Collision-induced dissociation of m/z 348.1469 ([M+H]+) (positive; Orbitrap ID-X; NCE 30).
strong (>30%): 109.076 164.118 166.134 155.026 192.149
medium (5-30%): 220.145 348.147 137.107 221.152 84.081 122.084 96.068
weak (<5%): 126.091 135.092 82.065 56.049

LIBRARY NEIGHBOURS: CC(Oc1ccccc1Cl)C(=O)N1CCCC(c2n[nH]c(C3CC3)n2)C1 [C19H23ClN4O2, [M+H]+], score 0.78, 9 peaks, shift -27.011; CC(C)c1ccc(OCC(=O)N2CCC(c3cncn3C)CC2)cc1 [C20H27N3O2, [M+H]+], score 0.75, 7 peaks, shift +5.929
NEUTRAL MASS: 347.1401
FORMULA: C18H22ClN3O2
FRAGMENTS: 220.145 C12H18N3O+; 192.149 C11H18N3+; 166.134 C9H16N3+; 164.118 C9H14N3+; 155.026 C8H8ClO+; 137.107 C8H13N2+; 109.076 C6H9N2+; 84.081 C5H10N+
DIAGNOSTIC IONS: 84.081 = tetrahydropyridinium (piperidine type)
SMILES: C1CN(C(=O)C(C)Oc2ccccc2Cl)CCC1c1ccnn1C
